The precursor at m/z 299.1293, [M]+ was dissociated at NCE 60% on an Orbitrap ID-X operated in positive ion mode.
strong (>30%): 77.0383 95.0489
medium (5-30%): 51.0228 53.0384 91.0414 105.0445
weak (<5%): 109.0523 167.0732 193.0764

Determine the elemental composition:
C19H15N4+
Functional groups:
benzene ring
Resolved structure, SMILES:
c1ccc(-c2nn(-c3ccccc3)[n+](-c3ccccc3)n2)cc1
Compound:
Triphenyltetrazolium
